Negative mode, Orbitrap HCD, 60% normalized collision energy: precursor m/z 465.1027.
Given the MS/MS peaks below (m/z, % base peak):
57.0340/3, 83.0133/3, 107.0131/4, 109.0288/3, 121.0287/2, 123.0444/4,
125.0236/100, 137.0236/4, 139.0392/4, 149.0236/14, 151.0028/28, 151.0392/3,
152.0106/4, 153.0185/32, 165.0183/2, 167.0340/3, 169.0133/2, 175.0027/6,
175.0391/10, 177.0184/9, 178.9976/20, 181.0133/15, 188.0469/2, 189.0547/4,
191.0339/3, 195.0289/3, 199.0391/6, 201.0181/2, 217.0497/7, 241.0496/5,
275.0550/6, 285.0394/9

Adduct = [M-H]-
Formula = C21H22O12
Name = Taxifolin 7-glucoside
Smiles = O=C1c2c(O)cc(OC3OC(CO)C(O)C(O)C3O)cc2OC(c2ccc(O)c(O)c2)C1O
